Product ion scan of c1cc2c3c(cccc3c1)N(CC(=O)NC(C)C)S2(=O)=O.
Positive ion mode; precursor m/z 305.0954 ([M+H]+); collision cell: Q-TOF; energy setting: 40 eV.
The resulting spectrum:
- below 5%: 201.0241 [C11H7NOS+]
- 5-30%: 172.0226 [C10H6NS+] 170.0612
- above 30% of base peak: 154.0661 [C11H8N+] 218.0278 [C11H8NO2S+] 127.0551 [C10H7+] 173.0301 [C10H7NS+]
